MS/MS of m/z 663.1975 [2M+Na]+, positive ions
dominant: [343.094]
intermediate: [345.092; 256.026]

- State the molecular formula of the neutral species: C15H17ClN4O2
- MS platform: Bruker timsTOF Pro 2
- Collision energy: 40 eV
- CCS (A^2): 242.8
